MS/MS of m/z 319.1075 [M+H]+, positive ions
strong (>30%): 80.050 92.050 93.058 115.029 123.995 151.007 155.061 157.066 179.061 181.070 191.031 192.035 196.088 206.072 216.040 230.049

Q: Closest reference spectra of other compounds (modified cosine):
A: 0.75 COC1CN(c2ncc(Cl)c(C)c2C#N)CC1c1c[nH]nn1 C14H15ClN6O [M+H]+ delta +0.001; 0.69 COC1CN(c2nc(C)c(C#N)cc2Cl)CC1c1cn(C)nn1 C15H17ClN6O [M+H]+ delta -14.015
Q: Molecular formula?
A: C14H15ClN6O
Q: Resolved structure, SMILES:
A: COC1CN(c2nc(C)c(C#N)cc2Cl)CC1c1c[nH]nn1
Q: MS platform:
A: Bruker timsTOF Pro 2
Q: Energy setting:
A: 60 eV
Q: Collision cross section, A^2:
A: 171.4
